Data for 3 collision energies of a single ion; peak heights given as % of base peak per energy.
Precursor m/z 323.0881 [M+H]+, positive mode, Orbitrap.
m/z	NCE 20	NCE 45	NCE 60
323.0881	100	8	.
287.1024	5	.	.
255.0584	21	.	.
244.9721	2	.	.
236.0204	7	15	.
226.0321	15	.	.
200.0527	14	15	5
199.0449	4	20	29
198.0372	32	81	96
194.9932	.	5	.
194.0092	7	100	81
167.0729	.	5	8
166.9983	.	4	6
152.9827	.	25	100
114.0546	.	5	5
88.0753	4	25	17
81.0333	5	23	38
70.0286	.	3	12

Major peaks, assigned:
236.0204 C11H10NOS2+; 194.0092 C9H8NS2+; 88.0753 C4H10NO+; 81.0333 C5H5O+; 70.0286 C3H4NO+
Which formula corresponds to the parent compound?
C15H18N2O2S2
2D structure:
Cc1nc(-c2cccs2)c(CCC(=O)N2CCOCC2)s1
